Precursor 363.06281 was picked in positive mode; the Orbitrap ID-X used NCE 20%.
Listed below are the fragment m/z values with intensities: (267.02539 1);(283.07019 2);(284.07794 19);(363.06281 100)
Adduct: [M+H]+
Neutral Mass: 362.0559
Candidate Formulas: C14H19ClF4S2 (+0.7 ppm), C17H15FN2O2S2 (-1.0 ppm), C8H17F2N6O2PS2 (-1.3 ppm); 82 CHNOPSFCl formulas within 5 ppm
Formula: C17H15FN2O2S2
Groups: aniline nitrogen, sulfonamide, benzene ring, thiazole, aryl fluoride
Smiles: CS(=O)(=O)Nc1ccc(-c2csc(Cc3ccc(F)cc3)n2)cc1
